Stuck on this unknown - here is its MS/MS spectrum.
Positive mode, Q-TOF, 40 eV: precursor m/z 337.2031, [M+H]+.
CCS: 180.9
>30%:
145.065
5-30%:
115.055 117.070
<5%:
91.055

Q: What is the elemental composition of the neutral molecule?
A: C20H24N4O
Q: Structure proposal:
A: Cc1ccc(N2CCCN(C(=O)c3ccc4c(c3)CCC4)CC2)nn1
